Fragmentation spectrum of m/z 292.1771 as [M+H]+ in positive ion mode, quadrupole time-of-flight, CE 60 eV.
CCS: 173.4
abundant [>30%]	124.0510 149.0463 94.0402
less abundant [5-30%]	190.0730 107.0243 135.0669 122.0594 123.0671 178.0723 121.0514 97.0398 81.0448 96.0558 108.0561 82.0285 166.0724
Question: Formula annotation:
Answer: C14H21N5O2
Question: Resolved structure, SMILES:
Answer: CCC1CN(c2nc3c(cnn3C)c(=O)[nH]2)C(CC)CO1
Question: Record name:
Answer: 6-(2,5-diethylmorpholin-4-yl)-1-methyl-1H,4H,5H-pyrazolo[3,4-d]pyrimidin-4-one
